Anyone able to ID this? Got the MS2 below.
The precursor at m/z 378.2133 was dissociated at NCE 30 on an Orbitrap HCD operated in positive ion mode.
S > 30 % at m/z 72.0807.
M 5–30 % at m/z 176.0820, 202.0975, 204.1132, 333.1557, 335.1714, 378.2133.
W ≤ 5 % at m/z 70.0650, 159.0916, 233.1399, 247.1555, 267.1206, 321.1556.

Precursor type [M+H]+; M(neutral) = 378.2133 - 1.0073 = 377.2060 Da.
How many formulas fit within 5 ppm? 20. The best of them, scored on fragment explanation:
C16H29F2N5OS -0.2 ppm, 75%
C18H27N5O4 -0.7 ppm, 100%
C10H29ClFN9O3 -1.5 ppm, 84%
On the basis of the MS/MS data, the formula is C18H27N5O4 (-0.7 ppm; 8 rings and double bonds).
Explained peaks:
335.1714 C16H23N4O4+, loss of C2H5N
333.1557 C16H21N4O4+, loss of C2H7N
204.1132 C11H14N3O+, loss of C7H14N2O3
202.0975 C11H12N3O+, loss of C7H16N2O3
176.0820 C9H10N3O+, loss of C9H18N2O3
159.0916 C10H11N2+, loss of C8H17N3O4
72.0807 C4H10N+, loss of C14H18N4O4
Result: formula C18H27N5O4, SMILES COC(=O)C1CN(C(=O)NCc2ccnc(N3CCN(C)CC3)c2)CCO1
